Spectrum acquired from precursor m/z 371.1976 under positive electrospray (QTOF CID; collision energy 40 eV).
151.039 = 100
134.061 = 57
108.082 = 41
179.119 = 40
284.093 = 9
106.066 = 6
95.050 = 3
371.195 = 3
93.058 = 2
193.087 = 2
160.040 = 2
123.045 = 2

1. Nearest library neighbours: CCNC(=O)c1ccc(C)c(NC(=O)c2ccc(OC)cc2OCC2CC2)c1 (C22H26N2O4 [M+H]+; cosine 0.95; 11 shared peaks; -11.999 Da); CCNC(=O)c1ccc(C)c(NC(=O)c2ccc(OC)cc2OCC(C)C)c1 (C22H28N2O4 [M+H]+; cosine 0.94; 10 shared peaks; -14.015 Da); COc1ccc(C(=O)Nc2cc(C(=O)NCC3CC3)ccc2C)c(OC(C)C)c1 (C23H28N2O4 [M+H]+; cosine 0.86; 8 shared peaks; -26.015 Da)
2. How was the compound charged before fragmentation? [M+H]+
3. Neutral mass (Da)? 370.1893
4. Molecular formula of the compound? C21H26N2O4
5. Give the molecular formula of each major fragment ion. 284.093 C16H14NO4+; 179.119 C10H15N2O+; 151.039 C8H7O3+; 134.061 C8H8NO+; 108.082 C7H10N+; 106.066 C7H8N+; 95.050 C6H7O+
6. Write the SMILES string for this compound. CCNC(=O)c1ccc(C)c(NC(=O)c2ccc(OC)cc2OC(C)C)c1
